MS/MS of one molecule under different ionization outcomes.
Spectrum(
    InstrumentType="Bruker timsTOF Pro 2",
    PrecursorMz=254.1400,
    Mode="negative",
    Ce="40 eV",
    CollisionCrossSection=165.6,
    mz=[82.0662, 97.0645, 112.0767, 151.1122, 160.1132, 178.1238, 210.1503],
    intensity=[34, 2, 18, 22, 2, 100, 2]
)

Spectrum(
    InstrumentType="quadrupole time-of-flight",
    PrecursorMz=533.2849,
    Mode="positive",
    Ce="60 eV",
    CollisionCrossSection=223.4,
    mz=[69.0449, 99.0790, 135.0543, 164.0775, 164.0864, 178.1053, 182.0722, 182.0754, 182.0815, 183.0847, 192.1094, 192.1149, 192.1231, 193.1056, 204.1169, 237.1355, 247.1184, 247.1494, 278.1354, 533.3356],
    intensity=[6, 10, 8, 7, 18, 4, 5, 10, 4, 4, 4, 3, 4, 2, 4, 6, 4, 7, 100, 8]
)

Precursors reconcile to 255.1473 from 254.1400 as [M-H]-, 255.1478 from 533.2849 as [2M+Na]+.
Predicted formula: C13H21NO4
Peak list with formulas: from the [M-H]- precursor, 178.1238 C11H16NO-, 151.1122 C10H15O-, 112.0767 C6H10NO-, 82.0662 C5H8N-
In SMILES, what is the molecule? COCC1(C(=O)O)CCN(C(=O)C2CCCC2)C1
Which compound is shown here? 1-cyclopentanecarbonyl-3-(methoxymethyl)pyrrolidine-3-carboxylic acid
